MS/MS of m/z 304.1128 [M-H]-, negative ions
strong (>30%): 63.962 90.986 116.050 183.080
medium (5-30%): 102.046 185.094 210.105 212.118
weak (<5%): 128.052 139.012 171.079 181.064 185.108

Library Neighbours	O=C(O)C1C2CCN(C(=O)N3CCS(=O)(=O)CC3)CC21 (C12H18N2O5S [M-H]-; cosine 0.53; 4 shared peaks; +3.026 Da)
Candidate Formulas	C9H18F3N3O5 (+0.7 ppm), C15H19N3O2S (+0.9 ppm), C14H21ClFNO3 (+2.2 ppm), C10H14F3N7O (-3.7 ppm), C13H24NO3PS (-4.5 ppm); 39 CHNOPSFCl formulas within 10 ppm
Formula	C15H19N3O2S
Precursor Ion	C15H18N3O2S-
Rdbe	8
Smiles	CCC(c1ccccc1)c1nnc2n1CCS(=O)(=O)CC2
Instrument	Bruker timsTOF Pro 2
Collision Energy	60 eV
Ccs	170.8
